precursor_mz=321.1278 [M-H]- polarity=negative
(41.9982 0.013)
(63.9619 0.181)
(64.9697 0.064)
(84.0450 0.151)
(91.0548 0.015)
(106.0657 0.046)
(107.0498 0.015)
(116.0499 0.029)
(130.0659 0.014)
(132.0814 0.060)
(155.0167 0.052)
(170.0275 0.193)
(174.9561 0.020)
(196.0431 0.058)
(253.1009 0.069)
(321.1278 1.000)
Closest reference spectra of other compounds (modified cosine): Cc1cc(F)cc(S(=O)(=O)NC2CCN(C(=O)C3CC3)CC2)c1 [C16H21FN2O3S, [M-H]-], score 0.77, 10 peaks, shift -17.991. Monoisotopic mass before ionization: 322.1351. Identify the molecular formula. C16H22N2O3S. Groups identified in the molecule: amide, sulfonamide, benzene ring, piperidine. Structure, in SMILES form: Cc1ccccc1S(=O)(=O)NC1CCN(C(=O)C2CC2)CC1. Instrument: Orbitrap ID-X. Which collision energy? stepped or merged NCE 20/45/60.
